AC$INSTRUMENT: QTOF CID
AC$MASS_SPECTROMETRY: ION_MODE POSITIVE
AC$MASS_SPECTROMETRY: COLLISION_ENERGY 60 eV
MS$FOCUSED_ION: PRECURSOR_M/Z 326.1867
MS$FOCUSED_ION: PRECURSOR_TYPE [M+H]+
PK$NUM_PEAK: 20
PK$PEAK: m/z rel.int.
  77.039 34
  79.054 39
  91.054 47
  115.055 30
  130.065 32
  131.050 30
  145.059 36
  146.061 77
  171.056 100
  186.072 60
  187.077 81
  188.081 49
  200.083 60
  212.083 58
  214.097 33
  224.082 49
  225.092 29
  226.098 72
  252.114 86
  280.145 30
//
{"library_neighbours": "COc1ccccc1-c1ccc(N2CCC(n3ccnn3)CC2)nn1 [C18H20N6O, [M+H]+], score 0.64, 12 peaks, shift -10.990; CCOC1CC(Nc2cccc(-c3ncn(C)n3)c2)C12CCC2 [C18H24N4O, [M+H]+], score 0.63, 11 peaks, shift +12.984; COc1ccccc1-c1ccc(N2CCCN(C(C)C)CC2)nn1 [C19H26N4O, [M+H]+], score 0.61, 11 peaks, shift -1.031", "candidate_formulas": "C19H23N3O2 (+1.2 ppm), C14H26F3N3S (-1.6 ppm), C16H24FN3O3 (-2.3 ppm); 28 CHNOPSFCl formulas within 10 ppm", "formula": "C19H23N3O2", "precursor_ion": "C19H24N3O2+", "name": "{2-[6-(2-methoxyphenyl)pyridazin-3-yl]-2-azabicyclo[2.2.2]octan-6-yl}methanol", "smiles": "n1nc(-c2ccccc2OC)ccc1N1CC2CCC1C(CO)C2"}
